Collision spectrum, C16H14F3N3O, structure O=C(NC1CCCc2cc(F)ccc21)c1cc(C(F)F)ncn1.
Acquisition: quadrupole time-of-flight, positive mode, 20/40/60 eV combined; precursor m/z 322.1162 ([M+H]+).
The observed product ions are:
|Ion m/z|rel_int|
|---:|---:|
|79.0297|0.038|
|106.0420|0.067|
|109.0467|0.118|
|109.0810|0.087|
|111.0358|0.104|
|131.0437|0.064|
|132.0378|0.051|
|154.0430|0.098|
|159.0363|0.116|
|164.0888|0.554|
|166.0652|0.100|
|174.0475|1.000|
|322.1170|0.557|
Ion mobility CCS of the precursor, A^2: 251.5
